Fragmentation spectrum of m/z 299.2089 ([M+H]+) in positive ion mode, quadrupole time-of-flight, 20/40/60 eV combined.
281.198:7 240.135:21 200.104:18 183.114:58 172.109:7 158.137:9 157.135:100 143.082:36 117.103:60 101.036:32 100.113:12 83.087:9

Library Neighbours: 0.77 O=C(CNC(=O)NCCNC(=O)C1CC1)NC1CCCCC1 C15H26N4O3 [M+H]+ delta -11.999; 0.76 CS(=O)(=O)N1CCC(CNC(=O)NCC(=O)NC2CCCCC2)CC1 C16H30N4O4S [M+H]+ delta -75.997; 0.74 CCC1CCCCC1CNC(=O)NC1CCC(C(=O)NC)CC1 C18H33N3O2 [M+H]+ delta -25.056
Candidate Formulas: C14H26N4O3 (+3.8 ppm), C14H26F4N2 (-5.3 ppm), C8H27N8O2P (+7.3 ppm), C14H29ClF2N2 (+9.7 ppm); 10 CHNOPSFCl formulas within 10 ppm
Formula: C14H26N4O3
Precursor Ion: C14H27N4O3+
Groups: amide, urea
Name: 2-({[(cyclohexylcarbamoyl)methyl]carbamoyl}amino)-N-(propan-2-yl)acetamide
Smiles: CC(C)NC(=O)CNC(=O)NCC(=O)NC1CCCCC1
